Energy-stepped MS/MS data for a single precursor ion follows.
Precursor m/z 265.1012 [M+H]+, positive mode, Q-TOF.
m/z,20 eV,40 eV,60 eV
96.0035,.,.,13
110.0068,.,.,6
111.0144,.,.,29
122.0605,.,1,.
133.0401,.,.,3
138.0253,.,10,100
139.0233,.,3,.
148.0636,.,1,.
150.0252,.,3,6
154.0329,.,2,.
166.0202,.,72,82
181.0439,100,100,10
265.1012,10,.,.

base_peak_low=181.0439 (C8H9N2OS+); base_peak_high=138.0253 (C6H6N2S+)
Formula	C13H16N2O2S
Smiles	COc1ccc2nc(NC(=O)CC(C)C)sc2c1
